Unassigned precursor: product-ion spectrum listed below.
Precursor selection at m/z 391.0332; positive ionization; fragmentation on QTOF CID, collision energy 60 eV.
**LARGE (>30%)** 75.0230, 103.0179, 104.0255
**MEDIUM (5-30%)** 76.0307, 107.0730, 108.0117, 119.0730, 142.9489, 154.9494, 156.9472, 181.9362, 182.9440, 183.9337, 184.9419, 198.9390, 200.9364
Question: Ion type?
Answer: [M+H]+
Question: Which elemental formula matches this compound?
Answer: C14H19BrN2O4S
Question: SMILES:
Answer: CC1CN(C(=O)c2ccc(Br)c(S(=O)(=O)N(C)C)c2)CCO1
